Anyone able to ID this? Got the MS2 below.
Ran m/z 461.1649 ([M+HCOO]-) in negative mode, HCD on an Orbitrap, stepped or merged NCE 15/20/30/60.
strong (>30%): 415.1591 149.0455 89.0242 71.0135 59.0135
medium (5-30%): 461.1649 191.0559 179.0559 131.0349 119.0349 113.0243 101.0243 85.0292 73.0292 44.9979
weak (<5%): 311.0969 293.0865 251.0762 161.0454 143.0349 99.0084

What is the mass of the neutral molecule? 416.1682
Ion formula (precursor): C20H29O12-
MS2 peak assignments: 415.1591 C19H27O10-, 149.0455 C5H9O5-, 131.0349 C5H7O4-, 101.0243 C4H5O3-, 89.0242 C3H5O3-, 71.0135 C3H3O2-, 59.0135 C2H3O2-, 44.9979 CHO2-
Formula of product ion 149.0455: C5H9O5-
Losses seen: CH2O2 (formic acid from the adduct) to 415.1591
Which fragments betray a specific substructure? 59.0135 = acetate or sugar cross-ring ion
Formula: C19H28O10
Rings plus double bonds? 6
Chemotaxonomic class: Organic oxygen compounds > Organooxygen compounds > Carbohydrates and carbohydrate conjugates
Identify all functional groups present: alcohol, glycoside, benzene ring
What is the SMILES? OCC1OC(OCCc2ccccc2)C(OC2OCC(O)C(O)C2O)C(O)C1O
